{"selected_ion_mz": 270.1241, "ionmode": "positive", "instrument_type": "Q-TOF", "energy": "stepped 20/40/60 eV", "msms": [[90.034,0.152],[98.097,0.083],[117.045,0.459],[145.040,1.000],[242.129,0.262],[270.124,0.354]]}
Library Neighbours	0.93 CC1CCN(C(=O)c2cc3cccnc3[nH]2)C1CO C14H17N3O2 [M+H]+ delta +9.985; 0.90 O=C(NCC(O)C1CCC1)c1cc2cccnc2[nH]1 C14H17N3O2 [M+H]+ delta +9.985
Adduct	[M+H-NH3]+
Formula	C15H18N4O2
Precursor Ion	C15H16N3O2+
Smiles	CC1CCN(C(=O)c2cc3cccnc3[nH]2)C(C(N)=O)C1
